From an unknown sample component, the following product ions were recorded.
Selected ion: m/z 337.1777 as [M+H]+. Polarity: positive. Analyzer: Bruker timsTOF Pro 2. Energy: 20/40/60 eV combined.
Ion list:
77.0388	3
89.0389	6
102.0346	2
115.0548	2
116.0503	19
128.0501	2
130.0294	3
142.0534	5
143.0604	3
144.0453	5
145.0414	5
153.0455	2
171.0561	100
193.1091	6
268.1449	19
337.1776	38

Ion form [M+H]+; neutral M computed as 337.1777 - 1.0073 = 336.1704.
The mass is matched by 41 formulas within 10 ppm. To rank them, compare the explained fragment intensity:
C18H20N6O +1.7 ppm, 100%
C15H21FN6O2 -1.7 ppm, 88%
C16H25N4O2P -3.2 ppm, 88%
C15H24N6OS -8.3 ppm, 88%
C18H25FN2OS +9.7 ppm, 85%
The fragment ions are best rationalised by C18H20N6O (delta +1.7 ppm, RDBE 12).
Interpreting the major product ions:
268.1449 C16H18N3O+, loss of C2H3N3
193.1091 C9H13N4O+, loss of C9H8N2
171.0561 C10H7N2O+, loss of C8H14N4
145.0414 C8H5N2O+, loss of C10H16N4
143.0604 C9H7N2+, loss of C9H14N4O
142.0534 C9H6N2+, loss of C9H15N4O
77.0388 C6H5+, loss of C12H16N6O; phenyl
Conclusion: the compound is O=C(c1ccnn1-c1ccccc1)N1CCCC(Cn2cncn2)C1, formula C18H20N6O.
